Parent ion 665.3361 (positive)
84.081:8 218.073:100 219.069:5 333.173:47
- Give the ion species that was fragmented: [2M+H]+
- Provide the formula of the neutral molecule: C17H21FN4O2
- Anything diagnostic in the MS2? 84.081 = tetrahydropyridinium (piperidine type)
- 2D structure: COC1CCCN(C(=O)NCc2ccc(-n3ccnc3)c(F)c2)C1
- Name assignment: N-{[3-fluoro-4-(1H-imidazol-1-yl)phenyl]methyl}-3-methoxypiperidine-1-carboxamide
- Instrument: Bruker timsTOF Pro 2
- Collision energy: 60 eV
- Collision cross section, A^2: 254.2
